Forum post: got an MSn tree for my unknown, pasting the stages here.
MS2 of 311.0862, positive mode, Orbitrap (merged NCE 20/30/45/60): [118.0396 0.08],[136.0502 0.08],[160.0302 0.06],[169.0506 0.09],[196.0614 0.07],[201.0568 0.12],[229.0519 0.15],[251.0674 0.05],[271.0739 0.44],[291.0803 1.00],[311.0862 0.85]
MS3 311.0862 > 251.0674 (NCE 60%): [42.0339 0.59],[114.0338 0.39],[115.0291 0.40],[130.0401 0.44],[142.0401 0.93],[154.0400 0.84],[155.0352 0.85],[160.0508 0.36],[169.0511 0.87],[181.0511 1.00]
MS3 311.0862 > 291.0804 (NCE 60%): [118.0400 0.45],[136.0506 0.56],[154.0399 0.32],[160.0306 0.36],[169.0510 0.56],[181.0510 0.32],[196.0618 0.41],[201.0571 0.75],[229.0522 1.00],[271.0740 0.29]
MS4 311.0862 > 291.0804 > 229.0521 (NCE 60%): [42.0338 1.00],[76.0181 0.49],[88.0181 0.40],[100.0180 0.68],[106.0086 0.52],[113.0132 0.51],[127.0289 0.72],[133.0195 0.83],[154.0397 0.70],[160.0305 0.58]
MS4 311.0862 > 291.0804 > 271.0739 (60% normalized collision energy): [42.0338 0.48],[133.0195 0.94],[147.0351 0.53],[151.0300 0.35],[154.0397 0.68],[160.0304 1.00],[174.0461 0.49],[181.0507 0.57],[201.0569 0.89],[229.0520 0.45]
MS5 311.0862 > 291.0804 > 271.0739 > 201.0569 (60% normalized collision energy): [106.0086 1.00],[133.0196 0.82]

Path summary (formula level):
C12H10F3N6O+ -(F3H3)-> C12H7N6O+
C12H10F3N6O+ -(FH)-> C12H9F2N6O+ -(FH)-> C12H8FN6O+
Adduct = [M+H]+
Formula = C12H9F3N6O
Smiles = Cn1cc(NC(=O)c2ccc3nncn3c2)c(C(F)(F)F)n1
